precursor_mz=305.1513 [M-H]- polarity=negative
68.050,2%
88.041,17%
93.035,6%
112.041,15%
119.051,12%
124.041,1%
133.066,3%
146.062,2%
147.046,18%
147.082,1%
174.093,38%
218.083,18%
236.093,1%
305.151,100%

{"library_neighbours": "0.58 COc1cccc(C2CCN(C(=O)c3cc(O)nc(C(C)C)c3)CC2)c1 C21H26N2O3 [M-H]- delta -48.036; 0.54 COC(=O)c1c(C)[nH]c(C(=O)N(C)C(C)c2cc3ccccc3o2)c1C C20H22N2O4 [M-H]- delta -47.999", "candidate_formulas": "C16H22N2O4 (+2.0 ppm), C13H26N2O4S (-9.0 ppm), C11H20F2N6O2 (-9.8 ppm); 24 CHNOPSFCl formulas within 10 ppm", "formula": "C16H22N2O4", "groups": "amide, phenol, benzene ring, morpholine", "smiles": "CC(NC(=O)CCc1ccccc1O)C(=O)N1CCOCC1", "instrument": "Bruker timsTOF Pro 2", "collision_energy": "stepped 20/40/60 eV", "ccs": "168.1"}
